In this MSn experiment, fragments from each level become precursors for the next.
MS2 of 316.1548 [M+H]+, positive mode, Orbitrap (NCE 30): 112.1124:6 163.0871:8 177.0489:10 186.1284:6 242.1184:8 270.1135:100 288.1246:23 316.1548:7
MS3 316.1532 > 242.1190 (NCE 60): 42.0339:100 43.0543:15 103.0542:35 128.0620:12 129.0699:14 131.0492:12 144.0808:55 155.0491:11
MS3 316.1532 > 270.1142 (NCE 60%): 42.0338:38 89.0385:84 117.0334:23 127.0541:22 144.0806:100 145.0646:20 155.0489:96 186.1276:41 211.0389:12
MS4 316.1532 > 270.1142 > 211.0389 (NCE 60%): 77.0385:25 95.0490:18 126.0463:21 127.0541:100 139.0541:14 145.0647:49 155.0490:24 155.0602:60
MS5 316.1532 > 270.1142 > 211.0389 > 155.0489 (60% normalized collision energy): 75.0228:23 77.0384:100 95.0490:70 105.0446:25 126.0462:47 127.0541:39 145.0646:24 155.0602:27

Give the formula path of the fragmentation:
C18H22NO4+ -(C3H6O2)-> C15H16NO2+
C18H22NO4+ -(C2H6O)-> C16H16NO3+ -(C3H9N)-> C13H7O3+ -(C2O2)-> C11H7O+
Question: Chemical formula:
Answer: C18H21NO4
Question: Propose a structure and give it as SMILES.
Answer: CCCn1c(C)c(C(=O)OCC)c(O)c(-c2ccccc2)c1=O
Question: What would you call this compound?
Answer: ethyl 4-hydroxy-2-methyl-6-oxo-5-phenyl-1-propyl-1,6-dihydro-3-pyridinecarboxylate
